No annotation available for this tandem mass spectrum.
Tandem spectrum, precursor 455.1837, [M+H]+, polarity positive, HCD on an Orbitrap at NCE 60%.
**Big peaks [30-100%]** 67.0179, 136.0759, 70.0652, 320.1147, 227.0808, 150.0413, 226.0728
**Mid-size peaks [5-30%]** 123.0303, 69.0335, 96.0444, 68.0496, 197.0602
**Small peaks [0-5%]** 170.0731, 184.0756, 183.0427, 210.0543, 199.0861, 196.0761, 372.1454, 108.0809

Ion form [M+H]+; neutral M computed as 455.1837 - 1.0073 = 454.1764.
Within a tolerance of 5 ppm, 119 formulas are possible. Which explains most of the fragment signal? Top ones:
C22H23FN6O4 -0.1 ppm, 100%
C20H25F3N6OS +0.3 ppm, 100%
C25H22N6O3 +2.4 ppm, 100%
Tied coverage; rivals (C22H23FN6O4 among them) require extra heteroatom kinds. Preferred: C25H22N6O3, +2.4 ppm, RDBE 18.
How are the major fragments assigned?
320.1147 C17H14N5O2+, loss of C8H9NO
226.0728 C11H8N5O+, loss of C14H15NO2
150.0413 C5H4N5O+, loss of C20H19NO2
136.0759 C8H10NO+, loss of C17H13N5O2
70.0652 C4H8N+, loss of C21H15N5O3; pyrrolinium (proline/pyrrolidine immonium)
69.0335 C4H5O+, loss of C21H18N6O2
67.0179 C4H3O+, loss of C21H20N6O2
These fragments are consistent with Tirabrutinib, C25H22N6O3 (CC#CC(=O)N1CCC(n2c(=O)n(-c3ccc(Oc4ccccc4)cc3)c3c(N)ncnc32)C1).
Be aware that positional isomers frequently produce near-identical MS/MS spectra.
